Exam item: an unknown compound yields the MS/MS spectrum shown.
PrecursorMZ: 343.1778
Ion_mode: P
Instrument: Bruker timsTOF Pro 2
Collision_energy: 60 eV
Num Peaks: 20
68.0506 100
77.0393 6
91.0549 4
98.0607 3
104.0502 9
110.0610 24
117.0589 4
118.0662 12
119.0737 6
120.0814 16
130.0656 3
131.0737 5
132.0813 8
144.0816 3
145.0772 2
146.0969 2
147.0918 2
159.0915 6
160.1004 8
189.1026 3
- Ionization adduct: [M+H]+
- Identify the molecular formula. C18H22N4O3
- 2D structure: Cc1noc(C)c1CNC(=O)C(=O)N1CCN(c2ccccc2)CC1
- What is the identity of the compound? N-[(3,5-dimethyl-1,2-oxazol-4-yl)methyl]-2-oxo-2-(4-phenylpiperazin-1-yl)acetamide
